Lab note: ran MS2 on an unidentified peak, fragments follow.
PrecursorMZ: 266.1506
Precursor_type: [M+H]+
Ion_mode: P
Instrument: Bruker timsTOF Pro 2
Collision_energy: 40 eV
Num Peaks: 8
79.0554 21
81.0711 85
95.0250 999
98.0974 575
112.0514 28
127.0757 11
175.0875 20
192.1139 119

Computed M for [M+H]+: 266.1506 - 1.0073 = 265.1433
Candidates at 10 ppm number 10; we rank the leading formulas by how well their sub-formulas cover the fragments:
C10H20FN3O4 -1.7 ppm, 100%
C13H19N3O3 +2.6 ppm, 100%
C7H20N7O2P +6.5 ppm, 100%
C11H24NO4P -3.7 ppm, 99%
Fragment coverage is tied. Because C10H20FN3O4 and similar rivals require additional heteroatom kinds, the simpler C13H19N3O3 is chosen (+2.6 ppm; RDBE 6).
Formulas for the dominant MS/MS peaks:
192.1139 C10H14N3O+, loss of C3H6O2
98.0974 C6H12N+, loss of C7H8N2O3
95.0250 C4H3N2O+, loss of C9H17NO2
81.0711 C6H9+, loss of C7H11N3O3
Annotation: CCOC(=O)C1(NC(=O)c2cc[nH]n2)CCCCC1, C13H19N3O3
